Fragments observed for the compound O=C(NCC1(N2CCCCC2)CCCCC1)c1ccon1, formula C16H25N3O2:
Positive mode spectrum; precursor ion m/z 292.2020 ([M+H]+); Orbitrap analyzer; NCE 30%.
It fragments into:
mz_array = [86.0960, 95.0851, 113.0342, 125.0341, 207.1126, 292.2020];
intensity_array = [100, 26, 15, 16, 31, 10];
ion = ["C5H12N+", "C7H11+", "C4H5N2O2+", "C5H5N2O2+", "C11H15N2O2+", "C16H26N3O2+"]
